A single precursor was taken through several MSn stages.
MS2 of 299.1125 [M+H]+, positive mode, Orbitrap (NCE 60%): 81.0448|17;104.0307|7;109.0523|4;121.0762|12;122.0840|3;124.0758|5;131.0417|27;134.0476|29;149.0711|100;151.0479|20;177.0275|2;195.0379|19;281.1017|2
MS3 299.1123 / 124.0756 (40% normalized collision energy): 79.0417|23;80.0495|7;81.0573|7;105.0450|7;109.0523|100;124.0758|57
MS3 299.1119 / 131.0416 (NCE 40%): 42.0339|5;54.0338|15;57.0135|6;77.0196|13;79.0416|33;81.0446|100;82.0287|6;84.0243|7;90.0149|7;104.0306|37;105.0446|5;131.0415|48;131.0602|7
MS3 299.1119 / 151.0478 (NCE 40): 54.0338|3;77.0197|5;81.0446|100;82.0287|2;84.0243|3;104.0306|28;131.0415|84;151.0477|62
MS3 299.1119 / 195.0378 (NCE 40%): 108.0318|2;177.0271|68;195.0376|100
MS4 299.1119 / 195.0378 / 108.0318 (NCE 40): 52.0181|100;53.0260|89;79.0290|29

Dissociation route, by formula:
C13H14F3N4O+, minus C8H9FN2O gives C5H5F2N2+
C13H14F3N4O+, minus C8H8N2O gives C5H6F3N2+
From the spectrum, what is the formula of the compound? C13H13F3N4O
Canonical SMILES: CCc1ccncc1NC(=O)c1ccn(CC(F)(F)F)n1
